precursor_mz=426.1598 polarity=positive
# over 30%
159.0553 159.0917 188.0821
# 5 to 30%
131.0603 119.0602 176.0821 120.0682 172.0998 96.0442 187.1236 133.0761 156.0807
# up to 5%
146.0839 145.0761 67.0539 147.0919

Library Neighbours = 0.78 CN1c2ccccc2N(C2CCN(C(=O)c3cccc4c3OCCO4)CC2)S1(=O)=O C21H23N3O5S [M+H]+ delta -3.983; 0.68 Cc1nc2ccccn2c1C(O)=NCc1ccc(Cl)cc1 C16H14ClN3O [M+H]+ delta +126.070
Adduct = [M+H]+
Candidate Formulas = C21H23N5O3S (+0.9 ppm), C14H29F2NO9S (-1.4 ppm), C11H30ClFN7O3PS (-3.7 ppm), C21H26ClF2N3S (+5.0 ppm); 89 CHNOPSFCl formulas within 5 ppm
Formula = C21H23N5O3S
Fragments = 188.0821 C10H10N3O+; 159.0917 C10H11N2+; 159.0553 C9H7N2O+; 131.0603 C8H7N2+; 119.0602 C7H7N2+
Smiles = Cc1nc2ccccn2c1C(=O)N1CCC(N2c3ccccc3N(C)S2(=O)=O)CC1
Instrument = Orbitrap ID-X
Collision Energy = 60% (normalized)
